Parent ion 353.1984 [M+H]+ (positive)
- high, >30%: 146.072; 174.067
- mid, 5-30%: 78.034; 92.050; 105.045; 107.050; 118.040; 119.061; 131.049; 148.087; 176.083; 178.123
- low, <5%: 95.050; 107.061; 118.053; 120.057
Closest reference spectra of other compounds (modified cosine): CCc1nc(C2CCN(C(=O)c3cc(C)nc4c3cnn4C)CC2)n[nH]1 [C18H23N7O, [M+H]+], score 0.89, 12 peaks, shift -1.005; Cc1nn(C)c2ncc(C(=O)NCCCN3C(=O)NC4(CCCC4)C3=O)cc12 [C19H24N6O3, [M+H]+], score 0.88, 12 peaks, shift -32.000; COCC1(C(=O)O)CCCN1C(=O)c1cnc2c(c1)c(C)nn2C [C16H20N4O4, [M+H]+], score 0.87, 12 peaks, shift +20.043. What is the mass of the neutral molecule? 352.1899. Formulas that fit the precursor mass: C15H27F3N4S (+0.8 ppm), C20H24N4O2 (+3.4 ppm), C25H24N2 (-8.0 ppm), C13H29FN6S2 (+9.1 ppm), C14H29FN4O3S (-9.4 ppm); 37 CHNOPSFCl formulas within 10 ppm. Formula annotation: C20H24N4O2. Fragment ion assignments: 174.067 C9H8N3O+; 146.072 C8H8N3+; 107.050 C7H7O+. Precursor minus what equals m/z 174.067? C11H17NO. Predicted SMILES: Cc1ccc(C2CC(C)CCN2C(=O)c2cnc3c(c2)c(C)nn3C)o1. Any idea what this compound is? 1-{1,3-dimethyl-1H-pyrazolo[3,4-b]pyridine-5-carbonyl}-4-methyl-2-(5-methylfuran-2-yl)piperidine. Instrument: Bruker timsTOF Pro 2. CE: 60 eV. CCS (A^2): 190.9.
